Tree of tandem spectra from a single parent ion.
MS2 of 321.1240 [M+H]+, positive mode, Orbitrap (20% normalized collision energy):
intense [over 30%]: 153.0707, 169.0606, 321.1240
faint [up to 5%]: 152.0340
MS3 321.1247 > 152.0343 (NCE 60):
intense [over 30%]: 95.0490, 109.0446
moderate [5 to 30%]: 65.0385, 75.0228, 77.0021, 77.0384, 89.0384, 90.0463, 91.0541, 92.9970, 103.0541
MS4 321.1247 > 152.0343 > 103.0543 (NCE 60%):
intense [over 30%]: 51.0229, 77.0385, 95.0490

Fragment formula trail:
C16H18FN2O4+ -(C9H12FNO)-> C7H6NO3+
Formula: C16H17FN2O4
Smiles: COc1ccc(C(C)NC(=O)c2c[nH]c(=O)cc2OC)cc1F
